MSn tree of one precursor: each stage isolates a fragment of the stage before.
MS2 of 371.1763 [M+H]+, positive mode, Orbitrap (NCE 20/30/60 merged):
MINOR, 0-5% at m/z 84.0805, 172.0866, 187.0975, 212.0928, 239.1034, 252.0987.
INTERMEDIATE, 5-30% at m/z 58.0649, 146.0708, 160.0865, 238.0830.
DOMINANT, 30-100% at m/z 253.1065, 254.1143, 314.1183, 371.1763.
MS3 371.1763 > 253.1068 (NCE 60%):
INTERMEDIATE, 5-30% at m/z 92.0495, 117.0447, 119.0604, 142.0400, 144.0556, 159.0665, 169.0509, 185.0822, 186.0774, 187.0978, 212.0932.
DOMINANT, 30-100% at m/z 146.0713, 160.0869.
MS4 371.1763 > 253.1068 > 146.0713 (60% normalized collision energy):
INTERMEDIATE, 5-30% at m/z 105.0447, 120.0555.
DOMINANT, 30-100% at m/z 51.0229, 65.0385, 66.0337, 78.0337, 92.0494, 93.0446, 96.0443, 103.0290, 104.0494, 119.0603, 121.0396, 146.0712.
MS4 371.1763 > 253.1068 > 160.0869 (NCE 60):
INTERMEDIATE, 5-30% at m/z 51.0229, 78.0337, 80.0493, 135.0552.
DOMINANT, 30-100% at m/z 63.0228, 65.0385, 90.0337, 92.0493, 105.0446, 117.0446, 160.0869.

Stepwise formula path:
C17H23N8S+ -(C5H12NS)-> C12H11N7+ -(C4H3N4)-> C8H8N3+
C17H23N8S+ -(C5H12NS)-> C12H11N7+ -(C3HN4)-> C9H10N3+
formula	C17H22N8S
smiles	CCSc1nc2ncc(-c3ccnc(N4CCN(C)CC4)n3)c(C)n2n1
